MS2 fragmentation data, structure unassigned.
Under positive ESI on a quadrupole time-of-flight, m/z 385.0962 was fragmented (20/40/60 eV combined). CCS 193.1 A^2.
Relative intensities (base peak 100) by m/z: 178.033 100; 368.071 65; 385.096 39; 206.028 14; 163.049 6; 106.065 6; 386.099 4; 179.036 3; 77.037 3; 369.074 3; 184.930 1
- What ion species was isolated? [M+H]+
- What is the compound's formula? C18H16N4O4S
- What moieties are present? ester; amide; pyridine; thiophene; imidazole
- Molecule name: ({3-carbamoyl-4H,5H,6H-cyclopenta[b]thiophen-2-yl}carbamoyl)methyl imidazo[1,2-a]pyridine-7-carboxylate
- Structure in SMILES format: c1cnc2cc(C(=O)OCC(=O)Nc3sc4c(c3C(N)=O)CCC4)ccn12
